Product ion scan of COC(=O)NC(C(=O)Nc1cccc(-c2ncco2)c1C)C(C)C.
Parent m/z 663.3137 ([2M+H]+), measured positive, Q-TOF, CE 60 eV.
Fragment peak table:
24.0007 -- 5, 130.0886 -- 50, 132.0678 -- 32 (C8H8N2+), 175.0869 -- 100 (C10H11N2O+)
CCS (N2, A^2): 239.4
